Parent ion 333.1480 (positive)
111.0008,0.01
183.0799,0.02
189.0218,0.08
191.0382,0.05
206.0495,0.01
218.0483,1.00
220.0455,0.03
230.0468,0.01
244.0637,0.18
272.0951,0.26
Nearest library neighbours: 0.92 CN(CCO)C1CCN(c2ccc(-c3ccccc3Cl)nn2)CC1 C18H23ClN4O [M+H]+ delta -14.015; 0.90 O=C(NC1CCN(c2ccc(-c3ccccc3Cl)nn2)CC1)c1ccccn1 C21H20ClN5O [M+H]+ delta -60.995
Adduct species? [M+H]+
Formula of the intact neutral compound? C17H21ClN4O
Which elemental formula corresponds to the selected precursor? C17H22ClN4O+
Assigned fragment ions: 272.0951 C15H15ClN3+, 244.0637 C13H11ClN3+, 218.0483 C11H9ClN3+, 191.0382 C10H8ClN2+, 189.0218 C10H6ClN2+
Does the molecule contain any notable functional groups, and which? alcohol, secondary amine, benzene ring, piperidine, aryl chloride
Elucidated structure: c1cc(-c2ccccc2Cl)nnc1N1CCC(NCCO)CC1
Exam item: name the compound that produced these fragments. 2-({1-[6-(2-chlorophenyl)pyridazin-3-yl]piperidin-4-yl}amino)ethan-1-ol
Instrument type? Bruker timsTOF Pro 2
Energy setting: 40 eV
Collision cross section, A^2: 252.4
